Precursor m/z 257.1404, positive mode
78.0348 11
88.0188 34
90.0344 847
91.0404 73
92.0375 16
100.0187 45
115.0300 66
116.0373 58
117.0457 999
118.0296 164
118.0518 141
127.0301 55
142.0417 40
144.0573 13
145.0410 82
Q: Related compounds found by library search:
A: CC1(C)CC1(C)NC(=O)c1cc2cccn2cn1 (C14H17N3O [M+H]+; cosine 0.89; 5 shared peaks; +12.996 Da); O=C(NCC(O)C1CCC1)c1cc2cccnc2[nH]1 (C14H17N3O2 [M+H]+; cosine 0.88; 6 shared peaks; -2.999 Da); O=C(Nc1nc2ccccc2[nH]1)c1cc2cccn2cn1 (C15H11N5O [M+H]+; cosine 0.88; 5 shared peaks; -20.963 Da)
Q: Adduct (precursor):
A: [M+H]+
Q: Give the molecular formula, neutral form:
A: C14H16N4O
Q: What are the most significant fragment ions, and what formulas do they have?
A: 145.0410 C8H5N2O+, 117.0457 C7H5N2+, 116.0373 C7H4N2+, 115.0300 C7H3N2+, 90.0344 C6H4N+
Q: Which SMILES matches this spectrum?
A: CCC(C)(C)c1noc(-c2ccc(C#N)nc2C)n1
Q: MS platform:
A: Bruker timsTOF Pro 2
Q: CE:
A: 60 eV
Q: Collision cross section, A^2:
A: 169.1
